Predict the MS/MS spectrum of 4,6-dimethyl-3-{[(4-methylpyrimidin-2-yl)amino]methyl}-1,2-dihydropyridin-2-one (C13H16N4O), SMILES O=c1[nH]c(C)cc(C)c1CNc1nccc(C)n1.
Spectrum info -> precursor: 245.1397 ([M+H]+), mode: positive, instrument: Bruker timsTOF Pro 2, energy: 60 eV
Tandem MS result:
strong (>30%): 108.081 93.058
medium (5-30%): 136.076 107.073 106.066 92.050 91.055 80.050 79.055 77.039
weak (<5%): 81.070 65.040
